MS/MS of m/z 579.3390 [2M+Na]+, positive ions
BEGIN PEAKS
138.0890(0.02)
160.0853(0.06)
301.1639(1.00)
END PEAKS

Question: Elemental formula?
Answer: C14H22N4O2
Question: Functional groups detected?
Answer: alcohol, urea, pyrazole
Question: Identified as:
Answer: 3-(5-cyclopropyl-1-methyl-1H-pyrazol-3-yl)-1-{[(1S,2R)-2-hydroxycyclopentyl]methyl}urea
Question: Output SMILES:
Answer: Cn1nc(NC(=O)NCC2CCCC2O)cc1C1CC1
Question: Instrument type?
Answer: Bruker timsTOF Pro 2
Question: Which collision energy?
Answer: 20/40/60 eV combined
Question: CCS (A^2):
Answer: 262.0
